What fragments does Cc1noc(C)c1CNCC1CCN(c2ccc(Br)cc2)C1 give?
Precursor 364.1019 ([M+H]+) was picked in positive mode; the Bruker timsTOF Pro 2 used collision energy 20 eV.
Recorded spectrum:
big peaks [30-100%]: 110.0607 [C6H8NO+], 285.1846 [C17H23N3O+]
mid-size peaks [5-30%]: 68.0505 [C4H6N+], 224.0084 [C10H11BrN+], 237.0156 [C11H12BrN+], 253.0346 [C11H14BrN2+], 254.0418 [C11H15BrN2+], 255.0495 [C11H16BrN2+], 268.1575 [C17H20N2O+], 364.1022 [C17H23BrN3O+]
small peaks [0-5%]: 236.0072 [C11H11BrN+], 284.1770 [C17H22N3O+]
CCS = 176.6
